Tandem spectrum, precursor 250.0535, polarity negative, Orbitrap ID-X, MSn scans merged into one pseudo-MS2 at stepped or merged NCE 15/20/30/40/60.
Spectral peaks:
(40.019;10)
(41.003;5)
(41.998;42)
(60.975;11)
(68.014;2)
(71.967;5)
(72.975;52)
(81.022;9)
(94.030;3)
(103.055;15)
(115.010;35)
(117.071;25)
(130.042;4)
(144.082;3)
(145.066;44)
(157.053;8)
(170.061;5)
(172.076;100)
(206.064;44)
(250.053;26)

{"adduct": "[M-H]-", "formula": "C12H13NO3S", "groups": "carboxylic acid; lactam; thioether; benzene ring", "smiles": "O=C(O)C1CSC(Cc2ccccc2)C(=O)N1"}
